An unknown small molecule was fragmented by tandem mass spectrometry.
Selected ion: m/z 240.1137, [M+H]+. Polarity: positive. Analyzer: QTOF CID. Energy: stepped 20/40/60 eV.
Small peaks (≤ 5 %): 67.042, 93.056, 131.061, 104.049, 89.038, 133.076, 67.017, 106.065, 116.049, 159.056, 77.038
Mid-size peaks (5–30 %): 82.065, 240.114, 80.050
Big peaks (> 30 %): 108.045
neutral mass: 239.1059
precursor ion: C14H14N3O+
fragments: 108.045 C6H6NO+, 82.065 C5H8N+, 80.050 C5H6N+
formula: C14H13N3O
rdbe: 10
groups: amide, nitrile, benzene ring
smiles: c1(NC(=O)c2cc[nH]c2C)ccc(CC#N)cc1
